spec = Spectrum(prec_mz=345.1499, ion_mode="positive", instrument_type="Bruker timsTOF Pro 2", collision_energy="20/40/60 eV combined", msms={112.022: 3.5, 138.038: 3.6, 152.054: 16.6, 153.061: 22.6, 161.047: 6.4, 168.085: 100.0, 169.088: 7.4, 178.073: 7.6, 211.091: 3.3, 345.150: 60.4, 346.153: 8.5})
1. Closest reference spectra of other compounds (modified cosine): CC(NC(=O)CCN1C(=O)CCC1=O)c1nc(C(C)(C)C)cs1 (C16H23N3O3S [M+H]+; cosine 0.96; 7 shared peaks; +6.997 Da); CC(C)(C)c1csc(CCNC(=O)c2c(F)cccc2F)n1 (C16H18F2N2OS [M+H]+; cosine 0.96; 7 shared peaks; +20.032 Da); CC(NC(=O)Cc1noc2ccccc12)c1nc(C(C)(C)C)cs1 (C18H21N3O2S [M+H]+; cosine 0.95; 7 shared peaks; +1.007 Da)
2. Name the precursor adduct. [M+H]+
3. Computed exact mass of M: 344.1419
4. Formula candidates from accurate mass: C13H27ClFN2O3P (-1.6 ppm), C16H20N6OS (+2.0 ppm), C14H22FN4O3P (+3.7 ppm), C13H26F2N2O2S2 (+6.5 ppm), C10H25ClN6O3S (+8.4 ppm); 67 CHNOPSFCl formulas within 10 ppm
5. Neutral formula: C16H20N6OS
6. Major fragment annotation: 211.091 C10H15N2OS+, 178.073 C7H8N5O+, 168.085 C9H14NS+, 161.047 C7H5N4O+, 153.061 C8H11NS+, 152.054 C8H10NS+, 138.038 C7H8NS+, 112.022 C5H6NS+
7. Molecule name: N-[2-(4-tert-butyl-1,3-thiazol-2-yl)ethyl]-7-methyl-[1,2,4]triazolo[1,5-a]pyrimidine-2-carboxamide
8. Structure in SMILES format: Cc1ccnc2nc(C(=O)NCCc3nc(C(C)(C)C)cs3)nn12
